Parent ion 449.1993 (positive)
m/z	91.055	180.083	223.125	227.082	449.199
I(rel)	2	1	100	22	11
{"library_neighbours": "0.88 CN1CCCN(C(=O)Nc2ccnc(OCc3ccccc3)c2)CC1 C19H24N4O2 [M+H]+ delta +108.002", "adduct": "[M+H]+", "candidate_formulas": "C22H26F2N4O4 (-0.4 ppm), C25H25FN4O3 (+2.1 ppm), C25H25F5N2 (-3.9 ppm), C21H36O6S2 (-7.4 ppm); 191 CHNOPSFCl formulas within 10 ppm", "formula": "C25H25FN4O3", "fragments": "227.082 C13H11N2O2+; 223.125 C12H16FN2O+", "smiles": "O=C(Nc1cccn(Cc2ccccc2)c1=O)N1CCCN(C(=O)c2ccccc2F)CC1", "instrument": "Bruker timsTOF Pro 2", "collision_energy": "20 eV", "ccs": "203.2"}
